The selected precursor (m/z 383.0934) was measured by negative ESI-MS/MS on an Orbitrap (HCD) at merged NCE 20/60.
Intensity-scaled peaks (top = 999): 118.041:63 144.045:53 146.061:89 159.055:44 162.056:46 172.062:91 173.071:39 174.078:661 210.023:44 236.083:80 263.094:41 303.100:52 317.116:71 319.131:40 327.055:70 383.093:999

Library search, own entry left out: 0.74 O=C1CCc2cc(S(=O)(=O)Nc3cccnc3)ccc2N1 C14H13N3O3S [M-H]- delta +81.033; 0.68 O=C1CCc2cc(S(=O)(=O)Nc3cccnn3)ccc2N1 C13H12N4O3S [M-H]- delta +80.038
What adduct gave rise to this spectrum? [M-H]-
Candidate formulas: C17H22ClN2O4P (+0.3 ppm), C17H16N6O3S (+0.6 ppm), C11H19Cl2FN8O2 (+3.8 ppm), C16H27Cl2O4P (-4.5 ppm); 84 CHNOPSFCl formulas within 5 ppm
Formula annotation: C17H16N6O3S
Formula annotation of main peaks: 174.078 C8H8N5-, 172.062 C8H6N5-, 146.061 C9H8NO-
Calculate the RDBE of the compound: 13
Detected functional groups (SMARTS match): lactam, sulfonamide, benzene ring, pyridine
Putative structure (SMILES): Cn1cnnc1-c1cncc(NS(=O)(=O)c2ccc3c(c2)CCC(=O)N3)c1
